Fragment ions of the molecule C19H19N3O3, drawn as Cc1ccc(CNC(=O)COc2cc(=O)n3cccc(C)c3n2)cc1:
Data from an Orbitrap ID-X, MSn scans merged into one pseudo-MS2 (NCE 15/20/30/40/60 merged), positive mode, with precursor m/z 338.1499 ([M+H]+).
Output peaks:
above 30% of base peak: 105.0697 [C8H9+]; 110.0599; 121.0758; 189.0657 [C10H9N2O2+]; 217.0607 [C11H9N2O3+]; 338.1491 [C19H20N3O3+]
5-30%: 51.0229; 77.0384 [C6H5+]; 79.0540 [C6H7+]; 159.0551 [C9H7N2O+]; 177.0658 [C9H9N2O2+]; 246.0872 [C12H12N3O3+]
